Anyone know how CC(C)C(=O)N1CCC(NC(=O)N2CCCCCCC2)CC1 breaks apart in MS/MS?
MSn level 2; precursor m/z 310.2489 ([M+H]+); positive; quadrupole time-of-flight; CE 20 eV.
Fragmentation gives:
strong (>30%): 140.1076 [C8H14NO+] 310.2494 [C17H32N3O2+]
medium (5-30%): 197.1291 [C10H17N2O2+] 153.1390 [C9H17N2+] 114.1281 [C7H16N+]
weak (<5%): 127.0872 [C6H11N2O+] 240.2076 [C13H26N3O+] 112.1128 [C7H14N+] 84.0813 [C5H10N+]
CCS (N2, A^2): 174.8
